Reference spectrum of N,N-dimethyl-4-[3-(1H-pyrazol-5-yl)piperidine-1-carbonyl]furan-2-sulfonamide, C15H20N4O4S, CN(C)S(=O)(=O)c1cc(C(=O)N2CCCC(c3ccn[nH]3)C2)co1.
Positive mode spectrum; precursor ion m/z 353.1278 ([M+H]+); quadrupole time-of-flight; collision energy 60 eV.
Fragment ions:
82.0659	100
110.0607	39
202.0181	30
95.0371	23
95.0133	10
81.0458	10
80.0503	9
108.0121	7
